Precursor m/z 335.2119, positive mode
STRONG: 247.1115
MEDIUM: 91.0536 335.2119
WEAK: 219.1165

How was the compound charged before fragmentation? [M+H]+
What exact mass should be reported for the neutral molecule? 334.2045
Write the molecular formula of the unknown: C22H26N2O
Annotated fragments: 247.1115 C18H15O+, 91.0536 C7H7+
The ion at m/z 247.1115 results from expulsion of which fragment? C4H12N2
Diagnostic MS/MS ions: 91.0536 = benzyl/tropylium
Elucidated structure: CN(C)CCNCc1c(OCc2ccccc2)ccc2ccccc12
MS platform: Orbitrap ID-X
Collision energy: 15% (normalized)
